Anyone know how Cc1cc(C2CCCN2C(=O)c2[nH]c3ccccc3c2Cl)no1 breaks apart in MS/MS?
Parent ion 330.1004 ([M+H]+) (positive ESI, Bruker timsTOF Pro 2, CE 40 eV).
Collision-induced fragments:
strong (>30%): 178.0059 [C9H5ClNO+] 153.1027 [C8H13N2O+] 150.0111 [C8H5ClN+]
medium (5-30%): 70.0656 [C4H8N+] 122.9998 136.0761 [C8H10NO+]
weak (<5%): 179.0825 94.0659 [C6H8N+] 193.0633 192.0588 93.0579 [C6H7N+] 106.0649 [C7H8N+]
Ion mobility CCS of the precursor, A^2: 172.1
